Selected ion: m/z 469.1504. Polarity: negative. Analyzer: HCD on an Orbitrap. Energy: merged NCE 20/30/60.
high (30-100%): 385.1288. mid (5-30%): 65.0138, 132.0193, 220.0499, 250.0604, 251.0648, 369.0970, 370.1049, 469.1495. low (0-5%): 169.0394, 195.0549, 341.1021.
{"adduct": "[M-H]-", "neutral_mass": "470.1590", "precursor_ion": "C26H21N4O5-", "fragments": "250.0604 C14H8N3O2-, 220.0499 C13H6N3O-, 195.0549 C12H7N2O-, 169.0394 C10H5N2O-, 65.0138 C3HN2-", "formula": "C26H22N4O5", "rdbe": "18", "groups": "amide; phenol; methoxy; benzene ring; pyrazole", "smiles": "COc1ccc(C2CC(c3c(O)cc(C)oc3=O)=Nc3c(C(=O)Nc4ccccc4)cnn32)cc1"}
